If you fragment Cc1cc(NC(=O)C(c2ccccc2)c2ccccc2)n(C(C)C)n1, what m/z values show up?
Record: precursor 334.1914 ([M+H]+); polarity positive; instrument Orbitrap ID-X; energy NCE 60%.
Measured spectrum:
247.1233 ... 11
194.0963 ... 2
186.1025 ... 12
167.0855 ... 97
166.0779 ... 2
165.0698 ... 8
152.0812 ... 2
152.0619 ... 7
149.0821 ... 5
122.0712 ... 3
108.0553 ... 4
98.0710 ... 100
91.0542 ... 2
81.0444 ... 4
